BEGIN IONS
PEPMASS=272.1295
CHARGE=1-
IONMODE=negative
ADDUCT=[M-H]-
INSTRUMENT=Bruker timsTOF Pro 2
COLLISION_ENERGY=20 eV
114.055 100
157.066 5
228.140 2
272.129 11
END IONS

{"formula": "C16H19NO3", "groups": "carboxylic acid; amide; benzene ring; pyrrolidine", "smiles": "C=CC(CC(=O)N1CCCC1C(=O)O)c1ccccc1"}
